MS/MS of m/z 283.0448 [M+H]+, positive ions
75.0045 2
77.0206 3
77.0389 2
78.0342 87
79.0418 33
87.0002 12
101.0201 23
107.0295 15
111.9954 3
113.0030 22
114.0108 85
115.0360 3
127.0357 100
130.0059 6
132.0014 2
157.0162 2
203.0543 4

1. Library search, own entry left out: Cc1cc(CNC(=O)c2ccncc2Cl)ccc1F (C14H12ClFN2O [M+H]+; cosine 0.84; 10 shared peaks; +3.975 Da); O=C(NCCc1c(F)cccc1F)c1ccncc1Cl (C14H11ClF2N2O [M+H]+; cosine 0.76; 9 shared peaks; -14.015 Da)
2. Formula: C13H9ClF2N2O
3. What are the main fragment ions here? 127.0357 C7H5F2+, 114.0108 C5H5ClN+, 111.9954 C5H3ClN+, 107.0295 C7H4F+, 79.0418 C5H5N+, 78.0342 C5H4N+
4. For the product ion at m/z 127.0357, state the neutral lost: C6H5ClN2O
5. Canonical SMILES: O=C(NCc1ccc(F)cc1F)c1ccncc1Cl
6. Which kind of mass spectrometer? Bruker timsTOF Pro 2
7. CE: 60 eV
8. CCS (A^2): 166.0
